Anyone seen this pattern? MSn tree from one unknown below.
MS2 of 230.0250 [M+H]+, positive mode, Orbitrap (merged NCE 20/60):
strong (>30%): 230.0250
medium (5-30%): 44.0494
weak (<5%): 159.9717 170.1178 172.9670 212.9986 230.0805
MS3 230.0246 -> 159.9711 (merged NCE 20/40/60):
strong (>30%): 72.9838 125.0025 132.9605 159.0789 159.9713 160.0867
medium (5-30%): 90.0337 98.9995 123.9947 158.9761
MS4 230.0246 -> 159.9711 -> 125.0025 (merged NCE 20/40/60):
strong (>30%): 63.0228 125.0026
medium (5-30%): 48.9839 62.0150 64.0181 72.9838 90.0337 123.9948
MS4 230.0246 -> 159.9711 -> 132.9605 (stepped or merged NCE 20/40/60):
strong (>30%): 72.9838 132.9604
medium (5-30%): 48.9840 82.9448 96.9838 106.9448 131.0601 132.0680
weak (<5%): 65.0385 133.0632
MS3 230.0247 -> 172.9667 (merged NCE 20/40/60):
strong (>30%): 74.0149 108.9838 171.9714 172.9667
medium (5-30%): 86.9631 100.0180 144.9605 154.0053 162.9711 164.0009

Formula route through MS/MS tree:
C9H10Cl2N3+ -(C3H6N2)-> C6H4Cl2N+ -(Cl)-> C6H4ClN+
C9H10Cl2N3+ -(C3H6N2)-> C6H4Cl2N+ -(CHN)-> C5H3Cl2+
C9H10Cl2N3+ -(C3H7N)-> C6H3Cl2N2+
formula: C9H9Cl2N3
smiles: Clc1cccc(Cl)c1NC1=NCCN1
name: clonidine
